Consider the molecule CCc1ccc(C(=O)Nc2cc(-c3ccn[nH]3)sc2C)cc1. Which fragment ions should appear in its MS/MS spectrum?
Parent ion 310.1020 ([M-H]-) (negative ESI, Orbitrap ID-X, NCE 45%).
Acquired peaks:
176.0169:15 177.0359:16 178.0437:58 204.0229:90 277.0671:23 291.0829:18 292.0907:86 310.1013:100
